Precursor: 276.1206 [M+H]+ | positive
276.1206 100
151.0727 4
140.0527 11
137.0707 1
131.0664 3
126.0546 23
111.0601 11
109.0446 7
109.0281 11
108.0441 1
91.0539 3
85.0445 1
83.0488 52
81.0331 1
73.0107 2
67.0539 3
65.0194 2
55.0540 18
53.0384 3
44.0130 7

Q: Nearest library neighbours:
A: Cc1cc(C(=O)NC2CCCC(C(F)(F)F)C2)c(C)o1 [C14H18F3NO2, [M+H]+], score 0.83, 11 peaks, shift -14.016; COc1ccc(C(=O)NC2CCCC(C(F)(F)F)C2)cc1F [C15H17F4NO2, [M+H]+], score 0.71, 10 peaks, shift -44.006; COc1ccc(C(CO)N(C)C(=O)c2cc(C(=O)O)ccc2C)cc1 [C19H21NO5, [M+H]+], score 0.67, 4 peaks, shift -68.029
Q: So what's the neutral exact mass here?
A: 275.1133
Q: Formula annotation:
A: C13H16F3NO2
Q: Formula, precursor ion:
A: C13H17F3NO2+
Q: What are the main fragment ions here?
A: 126.0546 C6H8NO2+, 111.0601 C7H8F+, 109.0281 C6H5O2+, 83.0488 C5H7O+, 55.0540 C4H7+
Q: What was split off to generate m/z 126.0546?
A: C7H9F3
Q: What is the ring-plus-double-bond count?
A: 5
Q: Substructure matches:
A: amide, furan, trifluoromethyl
Q: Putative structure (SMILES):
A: Cc1cc(C(=O)NC2CCC(C(F)(F)F)CC2)co1
Q: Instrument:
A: Orbitrap ID-X
Q: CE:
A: stepped or merged NCE 15/20/30/60
